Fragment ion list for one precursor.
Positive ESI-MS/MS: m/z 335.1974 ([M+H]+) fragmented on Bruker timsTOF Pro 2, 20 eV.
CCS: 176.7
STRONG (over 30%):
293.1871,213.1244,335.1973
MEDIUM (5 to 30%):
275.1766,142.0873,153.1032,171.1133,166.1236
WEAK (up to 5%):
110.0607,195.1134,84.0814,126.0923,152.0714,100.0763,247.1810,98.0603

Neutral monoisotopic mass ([M+H]+): 335.1974 - 1.0073 = 334.1901 Da
Of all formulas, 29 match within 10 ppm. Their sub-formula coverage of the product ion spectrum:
C18H26N2O4 +2.6 ppm, 100%
C12H27N6O3P +5.7 ppm, 100%
C11H23FN8O3 +7.2 ppm, 100%
Tie-break: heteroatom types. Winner C18H26N2O4 (+2.6 ppm, RDBE 7); runner-up C12H27N6O3P needs more element kinds.
How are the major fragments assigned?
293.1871 C16H25N2O3+, loss of ketene (C2H2O)
275.1766 C16H23N2O2+, loss of C2H4O2
213.1244 C10H17N2O3+, loss of C8H10O
153.1032 C8H13N2O+, loss of C10H14O3
142.0873 C7H12NO2+, loss of C11H15NO2
Which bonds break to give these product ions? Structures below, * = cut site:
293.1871 *N1CCCC(O)(C(=O)NCCOc2cc(C)cc(C)c2)C1
275.1766 *N1CCCC(*)(C(=O)NCCOc2cc(C)cc(C)c2)C1
213.1244 *CCNC(=O)C1(O)CCCN(C(C)=O)C1
142.0873 *C1(O)CCCN(C(C)=O)C1
Name: 1-acetyl-N-[2-(3,5-dimethylphenoxy)ethyl]-3-hydroxypiperidine-3-carboxamide; Formula: C18H26N2O4; SMILES: CC(=O)N1CCCC(O)(C(=O)NCCOc2cc(C)cc(C)c2)C1
Stereochemical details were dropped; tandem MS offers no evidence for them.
